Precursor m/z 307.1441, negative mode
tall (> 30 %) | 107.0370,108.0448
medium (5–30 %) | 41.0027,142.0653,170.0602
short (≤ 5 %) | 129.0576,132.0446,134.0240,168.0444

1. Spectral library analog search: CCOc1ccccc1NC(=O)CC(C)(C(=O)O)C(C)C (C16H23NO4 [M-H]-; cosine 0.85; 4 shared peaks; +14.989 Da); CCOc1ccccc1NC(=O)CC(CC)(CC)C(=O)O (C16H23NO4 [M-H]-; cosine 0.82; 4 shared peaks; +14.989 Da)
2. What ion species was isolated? [M-H]-
3. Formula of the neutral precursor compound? C19H20N2O2
4. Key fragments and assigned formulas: 170.0602 C11H8NO-, 142.0653 C10H8N-, 108.0448 C6H6NO-, 107.0370 C6H5NO-, 41.0027 C2HO-
5. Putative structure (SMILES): CCOc1ccccc1NC(=O)CCc1cccc2[nH]ccc12
6. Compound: N-(2-ETHOXYPHENYL)-3-(1H-INDOL-4-YL)PROPANAMIDE
7. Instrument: Orbitrap ID-X
8. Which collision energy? 60% (normalized)
